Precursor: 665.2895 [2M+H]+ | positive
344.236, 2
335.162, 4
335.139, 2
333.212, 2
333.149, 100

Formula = C17H21ClN4O
Rdbe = 9
Instrument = Bruker timsTOF Pro 2
Collision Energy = 20 eV
Ccs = 257.2
